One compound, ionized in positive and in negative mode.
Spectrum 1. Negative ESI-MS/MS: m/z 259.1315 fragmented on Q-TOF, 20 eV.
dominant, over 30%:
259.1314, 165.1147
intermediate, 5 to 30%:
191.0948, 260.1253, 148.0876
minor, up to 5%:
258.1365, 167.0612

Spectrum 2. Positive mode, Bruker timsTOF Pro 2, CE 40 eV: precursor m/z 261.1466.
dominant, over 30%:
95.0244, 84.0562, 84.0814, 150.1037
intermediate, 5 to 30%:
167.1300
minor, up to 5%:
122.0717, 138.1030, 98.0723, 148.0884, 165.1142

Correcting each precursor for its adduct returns 260.1388 from 259.1315 as [M-H]-; 260.1393 from 261.1466 as [M+H]+.
FORMULA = C12H16N6O
FRAGMENTS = from the [M+H]+ precursor, 167.1300 C8H15N4+; 150.1037 C8H12N3+; 95.0244 C4H3N2O+; 84.0814 C5H10N+; 84.0562 C3H6N3+
SMILES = Cc1nc(C2CCCCN2C(=O)c2cn[nH]c2)n[nH]1
